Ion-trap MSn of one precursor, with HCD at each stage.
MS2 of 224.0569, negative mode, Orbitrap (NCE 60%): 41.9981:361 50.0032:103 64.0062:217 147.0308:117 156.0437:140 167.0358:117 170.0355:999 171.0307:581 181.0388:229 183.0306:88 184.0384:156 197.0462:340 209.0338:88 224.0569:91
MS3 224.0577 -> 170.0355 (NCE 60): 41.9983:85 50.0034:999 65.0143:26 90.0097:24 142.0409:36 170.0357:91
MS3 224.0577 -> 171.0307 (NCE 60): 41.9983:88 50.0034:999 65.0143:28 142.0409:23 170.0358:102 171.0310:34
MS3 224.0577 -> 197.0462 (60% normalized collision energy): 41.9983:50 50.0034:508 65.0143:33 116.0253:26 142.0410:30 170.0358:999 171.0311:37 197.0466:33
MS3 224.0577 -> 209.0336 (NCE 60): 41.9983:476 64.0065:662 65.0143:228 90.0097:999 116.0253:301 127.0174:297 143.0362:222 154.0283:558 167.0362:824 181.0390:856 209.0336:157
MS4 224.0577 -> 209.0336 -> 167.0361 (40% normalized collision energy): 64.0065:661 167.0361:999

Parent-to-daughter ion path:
C11H6N5O- -(C2H2N2)-> C9H4N3O-
C11H6N5O- -(C3H3N)-> C8H3N4O-
C11H6N5O- -(CHN)-> C10H5N4O-
C11H6N5O- -(CH3)-> C10H3N5O- -(CNO)-> C9H3N4-
- Ion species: [M-H]-
- From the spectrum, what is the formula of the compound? C11H7N5O
- Candidate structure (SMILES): Cc1nn2c([nH]c(=O)c3cccnc32)c1C#N
- What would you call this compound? KDM4D-IN-1
